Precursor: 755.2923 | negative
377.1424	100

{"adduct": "[2M-H]-", "neutral_mass": "378.1503", "formula": "C18H20F2N4O3", "instrument": "Bruker timsTOF Pro 2", "collision_energy": "40 eV", "ccs": "263.6"}
